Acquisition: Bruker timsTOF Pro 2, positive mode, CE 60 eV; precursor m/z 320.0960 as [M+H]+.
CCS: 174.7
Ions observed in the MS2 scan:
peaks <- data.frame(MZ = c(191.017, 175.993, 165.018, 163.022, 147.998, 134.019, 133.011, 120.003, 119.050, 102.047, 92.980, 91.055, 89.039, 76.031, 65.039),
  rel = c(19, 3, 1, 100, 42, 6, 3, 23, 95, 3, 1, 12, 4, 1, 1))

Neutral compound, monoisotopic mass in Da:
319.0878
Composition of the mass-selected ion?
C16H18NO4S+
Annotate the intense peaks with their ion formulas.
163.022 C9H7OS+; 147.998 C8H4OS+; 120.003 C7H4S+
m/z 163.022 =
C9H7OS+
Identify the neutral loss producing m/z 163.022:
C7H11NO3
Proposed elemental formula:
C16H17NO4S
Determine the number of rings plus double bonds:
9
Substructures:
carboxylic acid; amide; methoxy; benzene ring; thiophene
State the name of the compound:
3-cyclopropyl-2-[(6-methoxy-1-benzothiophen-2-yl)formamido]propanoic acid
Write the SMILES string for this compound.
COc1ccc2cc(C(=O)NC(CC3CC3)C(=O)O)sc2c1
